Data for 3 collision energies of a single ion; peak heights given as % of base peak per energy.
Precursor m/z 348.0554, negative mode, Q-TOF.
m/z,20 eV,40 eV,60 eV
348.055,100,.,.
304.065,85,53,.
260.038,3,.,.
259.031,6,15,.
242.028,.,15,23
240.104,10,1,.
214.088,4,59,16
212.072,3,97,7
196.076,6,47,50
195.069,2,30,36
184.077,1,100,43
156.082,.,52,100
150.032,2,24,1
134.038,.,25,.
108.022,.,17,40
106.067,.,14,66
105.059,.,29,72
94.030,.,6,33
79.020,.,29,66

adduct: [M-H]-
fragments: 304.065 C15H14NO4S-; 134.038 C8H6O2-; 108.022 C6H4O2-; 106.067 C7H8N-; 105.059 C7H7N-; 79.020 C5H3O-
formula: C16H15NO6S
name: 2-(2,3-dihydro-1,4-benzodioxine-5-sulfonamido)-6-methylbenzoic acid
smiles: Cc1cccc(NS(=O)(=O)c2cccc3c2OCCO3)c1C(=O)O
